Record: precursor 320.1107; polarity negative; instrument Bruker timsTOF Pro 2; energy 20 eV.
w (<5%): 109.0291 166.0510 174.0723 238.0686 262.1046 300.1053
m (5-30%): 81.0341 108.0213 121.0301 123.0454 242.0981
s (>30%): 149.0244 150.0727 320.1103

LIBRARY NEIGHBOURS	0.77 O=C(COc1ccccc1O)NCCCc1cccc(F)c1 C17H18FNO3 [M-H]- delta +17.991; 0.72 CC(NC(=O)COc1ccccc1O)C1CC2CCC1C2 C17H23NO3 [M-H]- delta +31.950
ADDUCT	[M-H]-
CANDIDATE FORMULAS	C17H17F2NO3 (+1.0 ppm), C14H22Cl2FN3 (+1.5 ppm), C11H19N3O8 (+2.4 ppm), C14H24ClNO3S (+4.5 ppm), C10H22F3N3OS2 (+7.3 ppm); 47 CHNOPSFCl formulas within 10 ppm
FORMULA	C17H17F2NO3
FRAGMENTS	262.1046 C15H14F2NO-, 242.0981 C15H13FNO-, 166.0510 C8H8NO3-, 150.0727 C9H9FN-, 149.0244 C8H5O3-, 123.0454 C7H7O2-, 108.0213 C6H4O2-, 81.0341 C5H5O-
SMILES	CC(CNC(=O)COc1ccccc1O)c1ccc(F)cc1F
NAME	N-[2-(2,4-difluorophenyl)propyl]-2-(2-hydroxyphenoxy)acetamide
